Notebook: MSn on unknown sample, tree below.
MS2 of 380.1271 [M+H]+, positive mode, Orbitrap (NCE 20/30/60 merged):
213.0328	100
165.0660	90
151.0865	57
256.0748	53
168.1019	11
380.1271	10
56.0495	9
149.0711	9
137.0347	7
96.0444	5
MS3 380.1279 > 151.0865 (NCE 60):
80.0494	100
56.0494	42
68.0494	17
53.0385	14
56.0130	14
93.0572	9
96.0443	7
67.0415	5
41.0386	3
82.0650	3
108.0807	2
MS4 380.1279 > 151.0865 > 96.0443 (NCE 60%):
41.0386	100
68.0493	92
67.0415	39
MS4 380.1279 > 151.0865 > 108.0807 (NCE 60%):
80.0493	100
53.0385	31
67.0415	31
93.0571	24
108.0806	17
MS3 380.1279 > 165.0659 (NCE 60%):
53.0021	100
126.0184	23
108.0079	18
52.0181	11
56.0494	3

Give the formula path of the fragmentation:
C17H22N3O5S+ -(C9H11NO4S)-> C8H11N2O+ -(C3H5N)-> C5H6NO+
C17H22N3O5S+ -(C9H11NO4S)-> C8H11N2O+ -(CHNO)-> C7H10N+
Formula: C17H21N3O5S
Smiles: COc1ccccc1OCCNS(=O)(=O)c1cc2n(c1)CCCNC2=O
